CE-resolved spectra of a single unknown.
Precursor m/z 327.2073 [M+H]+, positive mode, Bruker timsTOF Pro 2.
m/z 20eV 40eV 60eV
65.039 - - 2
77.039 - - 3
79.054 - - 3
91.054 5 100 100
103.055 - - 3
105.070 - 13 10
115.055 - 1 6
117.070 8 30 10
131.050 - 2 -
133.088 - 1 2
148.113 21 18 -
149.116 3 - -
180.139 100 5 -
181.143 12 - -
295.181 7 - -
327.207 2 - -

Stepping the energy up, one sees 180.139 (C11H18NO+) lose its lead to 91.054 (C7H7+).
Q: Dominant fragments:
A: 180.139 C11H18NO+; 148.113 C10H14N+; 117.070 C9H9+; 105.070 C8H9+; 91.054 C7H7+
Q: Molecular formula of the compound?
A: C20H26N2O2
Q: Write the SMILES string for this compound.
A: COCC(Cc1ccccc1)N(C)C(=O)NCc1cccc(C)c1
